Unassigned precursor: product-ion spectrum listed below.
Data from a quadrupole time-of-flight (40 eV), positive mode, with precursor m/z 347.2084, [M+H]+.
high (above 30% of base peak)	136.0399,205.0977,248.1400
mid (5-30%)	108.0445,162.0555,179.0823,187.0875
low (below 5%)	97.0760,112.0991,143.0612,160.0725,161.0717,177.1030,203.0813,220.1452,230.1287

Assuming [M+H]+, subtracting the adduct gives 347.2084 - 1.0073 = 346.2011 Da for the neutral.
Tolerance 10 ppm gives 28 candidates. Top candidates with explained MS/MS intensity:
C11H26N10OS -0.2 ppm, 91%
C18H26N4O3 +1.8 ppm, 100%
C14H22N10O +9.6 ppm, 100%
Candidates C18H26N4O3 and C14H22N10O share identical fragment coverage; final call C18H26N4O3 (+1.8 ppm, RDBE 8).
Which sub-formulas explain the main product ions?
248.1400 C13H18N3O2+, loss of C5H9NO
205.0977 C11H13N2O2+, loss of C7H14N2O
187.0875 C11H11N2O+, loss of C7H16N2O2
179.0823 C9H11N2O2+, loss of C9H16N2O
136.0399 C7H6NO2+, loss of C11H21N3O
Bond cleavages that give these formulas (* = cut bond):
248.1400 *C(C)N1CCN(C(=O)c2cc(C)nc(O)c2)CC1
205.0977 *CCN(CC*)C(=O)c1cc(C)nc(O)c1
136.0399 *C(=O)c1cc(C)nc(O)c1
Formula C18H26N4O3 - structure Cc1cc(C(=O)N2CCN(C(C)C(=O)N3CCCC3)CC2)cc(O)n1.
